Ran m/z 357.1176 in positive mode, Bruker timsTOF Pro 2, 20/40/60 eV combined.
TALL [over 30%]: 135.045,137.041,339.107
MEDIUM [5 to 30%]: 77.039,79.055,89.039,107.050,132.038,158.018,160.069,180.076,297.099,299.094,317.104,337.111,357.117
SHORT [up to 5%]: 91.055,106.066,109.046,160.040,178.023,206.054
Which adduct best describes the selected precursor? [M+H]+
Provide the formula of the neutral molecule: C15H15F3N4O3
Structure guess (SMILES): CCn1ncc(NC(=O)NCc2cccc(C(=O)O)c2)c1C(F)(F)F
